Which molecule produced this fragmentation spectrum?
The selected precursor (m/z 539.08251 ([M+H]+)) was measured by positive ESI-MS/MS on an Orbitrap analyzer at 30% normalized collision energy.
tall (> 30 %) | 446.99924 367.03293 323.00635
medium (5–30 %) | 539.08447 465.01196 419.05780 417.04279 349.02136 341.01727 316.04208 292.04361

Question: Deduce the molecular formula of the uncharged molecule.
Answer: C21H23N4O7PS2
Question: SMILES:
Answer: CC(C)(C)S(=O)(=O)c1cc2c(Nc3ccc4scnc4c3)ncnc2cc1OCCOP(=O)(O)O
